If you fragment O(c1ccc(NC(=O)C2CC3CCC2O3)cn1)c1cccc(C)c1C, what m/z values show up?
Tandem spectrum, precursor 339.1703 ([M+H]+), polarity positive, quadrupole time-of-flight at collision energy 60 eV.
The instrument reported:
77.0396 66 C6H5+
79.0552 74 C6H7+
91.0548 22 C7H7+
103.0547 44 C8H7+
105.0705 100 C8H9+
119.0244 12 C6H3N2O+
132.0812 7
137.0354 18 C6H5N2O2+
198.0796 10 C12H10N2O+
208.0636 8 C13H8N2O+
215.1187 22 C13H15N2O+
241.0980 100 C14H13N2O2+
Collision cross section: 189.1
